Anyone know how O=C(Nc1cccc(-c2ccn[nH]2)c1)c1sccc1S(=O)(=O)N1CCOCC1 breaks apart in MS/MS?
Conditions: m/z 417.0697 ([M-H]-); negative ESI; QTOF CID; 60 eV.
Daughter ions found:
187.985 | 46
184.053 | 100
162.953 | 25
146.958 | 37
141.047 | 24
124.023 | 41
98.991 | 4
97.012 | 5
90.035 | 4
82.997 | 48
CCS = 194.7
